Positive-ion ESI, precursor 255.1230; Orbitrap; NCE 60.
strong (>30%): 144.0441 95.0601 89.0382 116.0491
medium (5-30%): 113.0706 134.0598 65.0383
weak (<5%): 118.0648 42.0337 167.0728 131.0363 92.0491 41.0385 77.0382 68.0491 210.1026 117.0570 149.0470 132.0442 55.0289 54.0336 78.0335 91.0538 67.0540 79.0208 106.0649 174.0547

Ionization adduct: [M+H]+
Parent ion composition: C14H15N4O+
Fragmentation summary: 144.0441 C9H6NO+, 118.0648 C8H8N+, 116.0491 C8H6N+, 95.0601 C5H7N2+, 42.0337 C2H4N+
Peak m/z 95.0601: C5H7N2+
Proposed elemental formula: C14H14N4O
Assigned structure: Cc1cc(CNC(=O)c2cc3ccccc3[nH]2)n[nH]1
